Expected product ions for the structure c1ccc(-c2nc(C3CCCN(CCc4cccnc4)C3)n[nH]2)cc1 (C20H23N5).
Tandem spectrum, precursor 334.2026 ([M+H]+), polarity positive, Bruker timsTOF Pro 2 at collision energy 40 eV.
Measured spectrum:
"Mass","height","ion"
"241.1451","1000","C14H17N4+"
"198.1032","250","C12H12N3+"
"172.0871","141","C10H10N3+"
"106.0653","73","C7H8N+"
"334.2024","47","C20H24N5+"
"213.1139","44","C12H13N4+"
"96.0810","25","C6H10N+"
"212.1192","25","C13H14N3+"
CCS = 178.2
